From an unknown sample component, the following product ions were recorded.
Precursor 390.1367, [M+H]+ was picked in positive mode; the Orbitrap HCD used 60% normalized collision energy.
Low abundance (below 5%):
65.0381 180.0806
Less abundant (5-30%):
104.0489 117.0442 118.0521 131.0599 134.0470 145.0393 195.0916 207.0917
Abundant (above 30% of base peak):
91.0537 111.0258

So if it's [M+H]+, the molecule itself is 390.1367 - 1.0073 = 389.1294 Da.
A 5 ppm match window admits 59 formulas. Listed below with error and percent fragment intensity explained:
C16H19F4N5S -0.8 ppm, 86%
C15H24ClN5O3S +1.5 ppm, 98%
C14H24N5O4PS +2.0 ppm, 98%
C13H23N7O3S2 -2.5 ppm, 98%
C21H19N5OS -4.1 ppm, 100%
Assigned: C21H19N5OS; ppm error -4.1; rings + double bonds 15.
What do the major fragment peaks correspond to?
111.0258 C6H7S+, loss of C15H13N5O
91.0537 C7H7+, loss of C14H13N5OS; benzyl/tropylium
Here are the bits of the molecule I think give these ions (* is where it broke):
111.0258 *CCc1cccs1
91.0537 *Cc1ccccc1
Formula C21H19N5OS - structure O=C(NCCc1cccs1)c1nnn(Cc2ccccc2)c1-c1ccncc1.
